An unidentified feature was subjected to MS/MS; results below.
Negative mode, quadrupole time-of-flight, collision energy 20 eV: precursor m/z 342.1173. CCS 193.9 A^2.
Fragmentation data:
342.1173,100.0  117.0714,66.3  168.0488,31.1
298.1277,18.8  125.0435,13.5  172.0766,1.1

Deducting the [M-H]- adduct from the precursor gives 342.1173 + 1.0073 = 343.1246 Da.
63 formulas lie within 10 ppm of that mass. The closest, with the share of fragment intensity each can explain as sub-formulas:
C19H21NO3S +1.1 ppm, 100%
C11H17N7O6 +1.6 ppm, 100%
C14H16F3N5O2 -3.0 ppm, 100%
C16H19F2NO5 +4.2 ppm, 100%
Product-ion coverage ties C19H21NO3S with C11H17N7O6; formula assigned as C19H21NO3S (+1.1 ppm, RDBE 10).
Peak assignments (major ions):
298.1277 C18H20NOS-, loss of carbon dioxide (CO2)
168.0488 C8H10NOS-, loss of C11H10O2
125.0435 C7H9S-, loss of C12H11NO3
117.0714 C9H9-, loss of C10H11NO3S
Substructures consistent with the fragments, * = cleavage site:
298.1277 *C1CN(C(=O)c2cc(C)c(CC)s2)CC1c1ccccc1
168.0488 *N(*)C(=O)c1cc(C)c(CC)s1
125.0435 *c1cc(C)c(CC)s1
Assigned: rac-(3R,4R)-1-(5-ethyl-4-methylthiophene-2-carbonyl)-4-phenylpyrrolidine-3-carboxylic acid / C19H21NO3S / CCc1sc(C(=O)N2CC(C(=O)O)C(c3ccccc3)C2)cc1C
